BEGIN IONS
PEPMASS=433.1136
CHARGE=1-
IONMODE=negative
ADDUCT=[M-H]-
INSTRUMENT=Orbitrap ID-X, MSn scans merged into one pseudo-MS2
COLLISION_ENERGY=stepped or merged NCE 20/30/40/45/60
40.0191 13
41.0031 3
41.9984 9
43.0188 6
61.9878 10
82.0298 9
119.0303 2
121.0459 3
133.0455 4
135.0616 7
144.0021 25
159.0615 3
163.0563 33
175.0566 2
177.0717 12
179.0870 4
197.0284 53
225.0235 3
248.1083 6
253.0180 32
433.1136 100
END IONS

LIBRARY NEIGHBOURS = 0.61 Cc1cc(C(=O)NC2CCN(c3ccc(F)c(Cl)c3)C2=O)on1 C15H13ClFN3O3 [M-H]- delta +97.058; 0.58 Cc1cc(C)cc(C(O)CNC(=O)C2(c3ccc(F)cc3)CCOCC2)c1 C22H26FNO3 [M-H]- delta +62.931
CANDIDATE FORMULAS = C22H21ClF2N2O3 (0.0 ppm), C17H27ClN4O3S2 (-1.0 ppm), C15H27Cl2F2N4O2P (-1.8 ppm), C15H28Cl2N2O8 (-3.2 ppm); 135 CHNOPSFCl formulas within 5 ppm
FORMULA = C22H21ClF2N2O3
FRAGMENTS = 253.0180 C11H7ClFN2O2-; 197.0284 C9H7ClFN2-; 163.0563 C10H8FO-; 144.0021 C6H4ClFN-; 40.0191 C2H2N-
DIAGNOSTIC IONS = 41.9984 = cyanate
SMILES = O1CCC(C(=O)NC2CCN(c3ccc(Cl)c(F)c3)C2=O)(c2ccc(F)cc2)CC1
